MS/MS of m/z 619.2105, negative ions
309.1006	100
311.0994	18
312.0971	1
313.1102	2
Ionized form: [2M-H]-
Proposed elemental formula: C15H19ClN2O3
Number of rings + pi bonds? 7
Which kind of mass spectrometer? Bruker timsTOF Pro 2
Collision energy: 20 eV
Collision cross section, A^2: 239.4
